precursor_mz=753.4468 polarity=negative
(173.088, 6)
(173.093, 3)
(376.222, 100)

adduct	[2M-H]-
formula	C21H29F2N3O
groups	amide; benzene ring; pyrazole
smiles	FC(F)c1cn(CC(C)C)nc1C(=O)Nc1c(C(C)C)cccc1C(C)C
instrument	Bruker timsTOF Pro 2
collision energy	20/40/60 eV combined
ccs	265.9
